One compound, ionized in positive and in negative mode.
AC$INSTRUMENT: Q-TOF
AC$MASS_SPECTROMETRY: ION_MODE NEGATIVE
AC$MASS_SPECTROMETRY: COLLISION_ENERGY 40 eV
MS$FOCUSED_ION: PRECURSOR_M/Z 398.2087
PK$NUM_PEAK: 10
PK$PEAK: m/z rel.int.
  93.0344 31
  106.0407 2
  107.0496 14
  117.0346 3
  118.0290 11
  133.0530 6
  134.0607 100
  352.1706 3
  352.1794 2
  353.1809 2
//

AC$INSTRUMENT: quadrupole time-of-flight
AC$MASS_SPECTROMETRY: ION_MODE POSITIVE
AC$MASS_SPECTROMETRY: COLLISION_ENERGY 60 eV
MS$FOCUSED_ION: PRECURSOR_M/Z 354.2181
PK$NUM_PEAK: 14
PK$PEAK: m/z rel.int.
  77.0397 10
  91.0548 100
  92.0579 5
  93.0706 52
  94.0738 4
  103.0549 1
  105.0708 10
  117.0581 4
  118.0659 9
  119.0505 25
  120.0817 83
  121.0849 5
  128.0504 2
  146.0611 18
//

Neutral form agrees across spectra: 353.2105 from 398.2087 as [M+HCOO]-; 353.2108 from 354.2181 as [M+H]+.
- Provide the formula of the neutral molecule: C21H27N3O2
- Determine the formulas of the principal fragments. from the [M+HCOO]- precursor, 134.0607 C8H8NO-, 133.0530 C8H7NO-, 118.0290 C7H4NO-, 107.0496 C7H7O-, 93.0344 C6H5O-
- Structure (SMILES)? CC(C)N(C)Cc1ccccc1CNC(=O)NC1COc2ccccc21
